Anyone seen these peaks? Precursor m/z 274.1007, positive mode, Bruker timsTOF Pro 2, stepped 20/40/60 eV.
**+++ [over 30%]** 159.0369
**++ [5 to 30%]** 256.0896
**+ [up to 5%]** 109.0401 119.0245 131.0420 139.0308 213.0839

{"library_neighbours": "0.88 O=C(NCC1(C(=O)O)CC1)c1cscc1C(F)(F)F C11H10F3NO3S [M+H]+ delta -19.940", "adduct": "[M+H]+", "formula": "C11H13F2N3O3", "neutral_losses": "H2O (water) to 256.0896", "smiles": "Cn1ncc(C(=O)NCC2(C(=O)O)CC2)c1C(F)F"}
